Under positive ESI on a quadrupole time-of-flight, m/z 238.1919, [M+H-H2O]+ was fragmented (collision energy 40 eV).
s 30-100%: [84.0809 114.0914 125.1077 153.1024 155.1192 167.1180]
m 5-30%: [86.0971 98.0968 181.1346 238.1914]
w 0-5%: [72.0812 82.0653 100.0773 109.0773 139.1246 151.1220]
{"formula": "C13H25N3O2", "smiles": "C1(CN)CCCCN1C(=O)C1CN(CC)CCO1"}
